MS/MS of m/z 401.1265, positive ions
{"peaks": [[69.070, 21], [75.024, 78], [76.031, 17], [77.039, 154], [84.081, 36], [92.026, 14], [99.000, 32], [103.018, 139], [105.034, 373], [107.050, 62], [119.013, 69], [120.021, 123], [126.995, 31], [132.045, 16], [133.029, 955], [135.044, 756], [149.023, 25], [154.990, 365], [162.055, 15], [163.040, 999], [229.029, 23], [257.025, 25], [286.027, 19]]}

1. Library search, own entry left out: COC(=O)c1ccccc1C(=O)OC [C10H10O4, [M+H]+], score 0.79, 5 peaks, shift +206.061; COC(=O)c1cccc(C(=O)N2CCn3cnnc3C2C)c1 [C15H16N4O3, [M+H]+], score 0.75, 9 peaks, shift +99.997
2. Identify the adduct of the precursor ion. [M+H]+
3. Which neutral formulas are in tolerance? C14H20F4N4O3S (0.0 ppm), C21H21ClN2O4 (+0.6 ppm), C12H20N10O2S2 (-5.0 ppm), C14H26ClN2O7P (+6.5 ppm); 183 CHNOPSFCl formulas within 10 ppm
4. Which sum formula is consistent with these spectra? C21H21ClN2O4
5. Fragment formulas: 163.040 C9H7O3+; 135.044 C8H7O2+; 133.029 C8H5O2+
6. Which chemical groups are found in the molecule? ester, amide, methoxy, benzene ring, piperidine, aryl chloride
7. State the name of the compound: methyl 3-{[3-chloro-4-(piperidine-1-carbonyl)phenyl]carbamoyl}benzoate
8. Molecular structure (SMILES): COC(=O)c1cccc(C(=O)Nc2ccc(C(=O)N3CCCCC3)c(Cl)c2)c1
9. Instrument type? Bruker timsTOF Pro 2
10. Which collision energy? 60 eV
11. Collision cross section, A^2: 195.0
